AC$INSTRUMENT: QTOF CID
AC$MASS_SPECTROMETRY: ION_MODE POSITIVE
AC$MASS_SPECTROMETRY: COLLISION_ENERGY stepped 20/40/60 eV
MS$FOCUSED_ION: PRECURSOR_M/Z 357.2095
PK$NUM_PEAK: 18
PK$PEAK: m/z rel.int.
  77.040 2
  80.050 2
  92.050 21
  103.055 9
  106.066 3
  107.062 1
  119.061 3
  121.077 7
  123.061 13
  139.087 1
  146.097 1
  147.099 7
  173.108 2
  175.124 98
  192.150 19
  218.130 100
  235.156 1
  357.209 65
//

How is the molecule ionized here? [M+H]+. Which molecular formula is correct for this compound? C20H25FN4O. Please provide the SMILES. CC(NC(=O)NC1CCN(Cc2ccncc2)CC1)c1ccccc1F. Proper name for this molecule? 1-[1-(2-fluorophenyl)ethyl]-3-{1-[(pyridin-4-yl)methyl]piperidin-4-yl}urea.
